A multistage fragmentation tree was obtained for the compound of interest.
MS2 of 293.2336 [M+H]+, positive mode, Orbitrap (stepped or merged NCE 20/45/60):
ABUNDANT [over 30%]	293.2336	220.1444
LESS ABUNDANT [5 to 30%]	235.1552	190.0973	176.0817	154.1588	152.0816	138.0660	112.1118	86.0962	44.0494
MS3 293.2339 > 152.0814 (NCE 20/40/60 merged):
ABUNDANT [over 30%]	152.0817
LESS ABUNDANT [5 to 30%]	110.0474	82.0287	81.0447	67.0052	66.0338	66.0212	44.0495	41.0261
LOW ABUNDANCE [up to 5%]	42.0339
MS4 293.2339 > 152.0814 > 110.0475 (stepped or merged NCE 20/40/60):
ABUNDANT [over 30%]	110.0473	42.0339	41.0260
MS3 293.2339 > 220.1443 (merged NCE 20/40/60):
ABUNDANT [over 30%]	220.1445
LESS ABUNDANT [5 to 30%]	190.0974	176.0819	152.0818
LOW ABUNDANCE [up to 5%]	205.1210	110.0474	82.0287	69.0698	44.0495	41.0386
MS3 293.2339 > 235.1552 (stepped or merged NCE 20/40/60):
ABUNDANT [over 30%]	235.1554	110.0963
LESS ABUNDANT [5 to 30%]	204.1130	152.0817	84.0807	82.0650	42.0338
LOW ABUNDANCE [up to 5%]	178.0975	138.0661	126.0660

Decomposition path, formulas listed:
C16H29N4O+ -(C9H19N)-> C7H10N3O+ -(C2H4N)-> C5H6N2O+
C16H29N4O+ -(C4H11N)-> C12H18N3O+
C16H29N4O+ -(C4H10)-> C12H19N4O+
FORMULA	C16H28N4O
SMILES	COc1c(C)ncnc1N1CCC(CN(C)C(C)C)CC1
